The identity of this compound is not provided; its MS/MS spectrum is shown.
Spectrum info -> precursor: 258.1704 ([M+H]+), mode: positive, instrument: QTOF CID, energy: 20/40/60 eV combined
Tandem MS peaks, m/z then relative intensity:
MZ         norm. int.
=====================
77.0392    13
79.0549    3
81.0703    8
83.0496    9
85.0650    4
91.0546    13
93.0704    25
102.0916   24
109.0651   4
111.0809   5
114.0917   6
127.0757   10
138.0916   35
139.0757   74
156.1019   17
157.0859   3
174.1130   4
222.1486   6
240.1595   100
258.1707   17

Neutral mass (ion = [M+H]+): 258.1704 - 1.0073 = 257.1631 Da.
4 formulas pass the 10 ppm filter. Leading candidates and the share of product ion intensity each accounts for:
C13H23NO4 +1.6 ppm, 85%
C14H19N5 -3.6 ppm, 16%
C14H24FNS +6.9 ppm, 16%
C11H20FN5O -8.0 ppm, 42%
Assigned: C13H23NO4; ppm error +1.6; rings + double bonds 3.
Subformula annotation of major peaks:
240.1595 C13H22NO3+, loss of water (H2O)
139.0757 C8H11O2+, loss of C5H13NO2
138.0916 C8H12NO+, loss of C5H12O3
102.0916 C5H12NO+, loss of C8H12O3
93.0704 C7H9+, loss of C6H15NO4
Pieces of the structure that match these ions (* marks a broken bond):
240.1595 *C(=O)C(CNC(=O)C(C)(C)C)CC1CCOC1
139.0757 *CC(CC1CCOC1)C(*)=O
138.0916 *CC(*)CNC(=O)C(C)(C)C
102.0916 *NC(=O)C(C)(C)C
The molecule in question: 3-(2,2-dimethylpropanamido)-2-[(oxolan-3-yl)methyl]propanoic acid (C13H23NO4), SMILES CC(C)(C)C(=O)NCC(CC1CCOC1)C(=O)O.
